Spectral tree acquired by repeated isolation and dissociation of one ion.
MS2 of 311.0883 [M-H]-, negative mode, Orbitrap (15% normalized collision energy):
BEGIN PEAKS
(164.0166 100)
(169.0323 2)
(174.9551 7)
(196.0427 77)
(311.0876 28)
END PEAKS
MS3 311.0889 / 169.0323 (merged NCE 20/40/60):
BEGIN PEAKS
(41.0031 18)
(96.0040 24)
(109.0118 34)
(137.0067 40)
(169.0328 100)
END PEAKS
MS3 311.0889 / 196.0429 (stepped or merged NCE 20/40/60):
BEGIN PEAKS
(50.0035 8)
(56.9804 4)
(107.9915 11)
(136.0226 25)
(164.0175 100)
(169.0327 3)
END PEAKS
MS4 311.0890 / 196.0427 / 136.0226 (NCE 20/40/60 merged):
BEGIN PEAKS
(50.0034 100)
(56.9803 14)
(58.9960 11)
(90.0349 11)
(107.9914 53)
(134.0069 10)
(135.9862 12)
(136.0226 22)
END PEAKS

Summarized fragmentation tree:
C14H19N2O2S2-, minus C6H10N2S gives C8H9O2S-
C14H19N2O2S2-, minus C5H9NS gives C9H10NO2S-, minus C2H4O2 gives C7H6NS-
1. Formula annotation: C14H20N2O2S2
2. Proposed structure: CCCCNC(=S)Nc1sc2c(c1C(=O)OC)CCC2
